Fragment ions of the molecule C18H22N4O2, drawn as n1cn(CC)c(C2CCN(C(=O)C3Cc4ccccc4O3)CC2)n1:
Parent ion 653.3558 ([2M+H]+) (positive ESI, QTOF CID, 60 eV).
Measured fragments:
327.1814 [100%] / 309.1708 [32%] / 207.1249 [4%] / 181.1451 [63%] / 119.0501 [9%]
CCS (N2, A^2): 244.2
